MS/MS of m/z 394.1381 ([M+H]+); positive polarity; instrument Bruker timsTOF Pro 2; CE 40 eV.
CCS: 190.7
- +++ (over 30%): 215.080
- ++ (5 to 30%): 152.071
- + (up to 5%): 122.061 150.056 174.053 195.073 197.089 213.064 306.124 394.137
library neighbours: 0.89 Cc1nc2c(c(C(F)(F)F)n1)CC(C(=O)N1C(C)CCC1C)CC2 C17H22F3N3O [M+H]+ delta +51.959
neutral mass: 393.1300
formula: C19H18F3N3O3
smiles: Cc1nc2c(c(C(F)(F)F)n1)CC(C(=O)Nc1cc3c(cc1C)OCO3)CC2
name: 2-methyl-N-(6-methyl-1,3-dioxaindan-5-yl)-4-(trifluoromethyl)-5,6,7,8-tetrahydroquinazoline-6-carboxamide
